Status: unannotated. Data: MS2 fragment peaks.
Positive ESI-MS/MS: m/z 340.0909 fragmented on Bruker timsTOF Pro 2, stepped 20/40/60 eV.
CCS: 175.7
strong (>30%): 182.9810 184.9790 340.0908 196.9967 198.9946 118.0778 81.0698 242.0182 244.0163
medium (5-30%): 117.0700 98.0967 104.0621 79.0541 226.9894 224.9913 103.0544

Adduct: [M+H]+
Formula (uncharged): C16H22BrNO2
In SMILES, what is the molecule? Cc1cc(CCC(=O)NC2CCC(O)CC2)ccc1Br
What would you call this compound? 3-(4-bromo-3-methylphenyl)-N-(4-hydroxycyclohexyl)propanamide
